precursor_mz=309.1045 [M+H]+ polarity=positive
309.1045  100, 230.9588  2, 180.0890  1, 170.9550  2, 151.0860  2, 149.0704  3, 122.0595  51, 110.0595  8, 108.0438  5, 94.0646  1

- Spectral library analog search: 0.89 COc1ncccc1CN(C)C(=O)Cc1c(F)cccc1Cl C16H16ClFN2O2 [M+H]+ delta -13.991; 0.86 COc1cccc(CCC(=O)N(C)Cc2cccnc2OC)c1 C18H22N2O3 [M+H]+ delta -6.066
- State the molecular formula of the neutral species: C15H14F2N2O3
- Identify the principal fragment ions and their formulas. 122.0595 C7H8NO+, 110.0595 C6H8NO+, 108.0438 C6H6NO+
- Which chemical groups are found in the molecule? amide, methoxy, benzene ring, pyridine, aryl fluoride
- Identified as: 2-(3,4-DIFLUOROPHENOXY)-N-[(2-METHOXYPYRIDIN-3-YL)METHYL]ACETAMIDE
- SMILES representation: COc1ncccc1CNC(=O)COc1ccc(F)c(F)c1
- Which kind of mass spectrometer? Orbitrap ID-X
- CE: 20% (normalized)
